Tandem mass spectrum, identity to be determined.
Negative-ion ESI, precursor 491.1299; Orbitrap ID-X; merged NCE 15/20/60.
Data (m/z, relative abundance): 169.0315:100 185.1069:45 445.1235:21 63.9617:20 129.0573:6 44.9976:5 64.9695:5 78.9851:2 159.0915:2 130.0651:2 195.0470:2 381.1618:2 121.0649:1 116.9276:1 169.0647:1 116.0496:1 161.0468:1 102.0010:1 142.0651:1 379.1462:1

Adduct [M+HCOO]- -> M = 491.1299 - 44.9982 = 446.1317 Da
Formula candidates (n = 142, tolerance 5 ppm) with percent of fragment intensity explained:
C15H23FN8O3S2 -0.4 ppm, 90%
C18H19F5N6S +1.1 ppm, 90%
C19H24F2N2O6S -1.4 ppm, 100%
C15H20F6N6OS -1.5 ppm, 100%
C22H26N2O4S2 -3.8 ppm, 100%
Parsimony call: C22H26N2O4S2 (-3.8 ppm, RDBE 11) beats C19H24F2N2O6S, which covers the fragments equally but needs more heteroatom kinds.
Interpretation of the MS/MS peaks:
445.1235 C22H25N2O4S2-, loss of formic acid from the adduct (CH2O2)
185.1069 C12H13N2-, loss of C11H14O6S2
169.0315 C8H9O2S-, loss of C15H18N2O4S
129.0573 C9H7N-, loss of C14H20NO6S2
64.9695 HO2S-, loss of C23H26N2O4S
63.9617 O2S-, loss of C23H27N2O4S
Candidate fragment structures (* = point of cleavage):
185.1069 *CC(*)NCCc1c[nH]c2ccccc12
169.0315 *S(=O)(=O)c1ccc(CC)cc1
129.0573 *Cc1c[nH]c2ccccc12
Structure: CCc1ccc(S(=O)(=O)C2CS(=O)(=O)CC2NCCc2c[nH]c3ccccc23)cc1 (C22H26N2O4S2).
